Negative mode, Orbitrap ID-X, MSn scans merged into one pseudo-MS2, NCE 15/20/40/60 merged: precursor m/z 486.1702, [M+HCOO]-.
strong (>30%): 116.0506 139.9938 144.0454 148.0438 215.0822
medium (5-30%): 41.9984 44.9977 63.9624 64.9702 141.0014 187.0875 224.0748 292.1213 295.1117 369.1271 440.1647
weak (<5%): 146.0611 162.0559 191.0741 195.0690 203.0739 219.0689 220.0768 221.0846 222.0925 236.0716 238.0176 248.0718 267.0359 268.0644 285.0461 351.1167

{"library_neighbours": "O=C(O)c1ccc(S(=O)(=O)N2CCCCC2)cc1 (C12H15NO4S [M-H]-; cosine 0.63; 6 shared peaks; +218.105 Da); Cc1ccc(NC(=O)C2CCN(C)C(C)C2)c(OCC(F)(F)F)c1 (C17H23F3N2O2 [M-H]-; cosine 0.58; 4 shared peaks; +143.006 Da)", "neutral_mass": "441.1722", "formula": "C23H27N3O4S", "smiles": "CCNC(=O)C1Cc2ccccc2N1C(=O)c1ccc(S(=O)(=O)N2CCCCC2)cc1"}
